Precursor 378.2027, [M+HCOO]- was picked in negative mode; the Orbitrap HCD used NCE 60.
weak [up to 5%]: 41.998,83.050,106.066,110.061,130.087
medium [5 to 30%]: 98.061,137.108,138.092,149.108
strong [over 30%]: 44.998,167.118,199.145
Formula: C18H27N3O3
Smiles: COCC(C)NC(=O)C1CCCN(C(=O)Nc2cccc(C)c2)C1
